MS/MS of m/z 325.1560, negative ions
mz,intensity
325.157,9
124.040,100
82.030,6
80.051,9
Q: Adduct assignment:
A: [M-H]-
Q: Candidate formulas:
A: C11H24ClFN6O2 (-0.2 ppm), C19H22N2O3 (+0.7 ppm), C9H23FN8O2S (-4.9 ppm), C18H27ClO3 (-4.9 ppm), C9H20F6N6 (-6.4 ppm); 41 CHNOPSFCl formulas within 10 ppm
Q: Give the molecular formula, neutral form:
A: C19H22N2O3
Q: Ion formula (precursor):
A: C19H21N2O3-
Q: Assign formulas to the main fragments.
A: 124.040 C6H6NO2-; 82.030 C4H4NO-; 80.051 C5H6N-
Q: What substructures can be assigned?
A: amide; benzene ring; pyridine
Q: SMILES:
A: Cc1cc(O)cc(=O)n1CCC(=O)NC1c2ccccc2CC1C
Q: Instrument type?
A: Bruker timsTOF Pro 2
Q: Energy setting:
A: 20/40/60 eV combined
Q: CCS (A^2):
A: 181.7
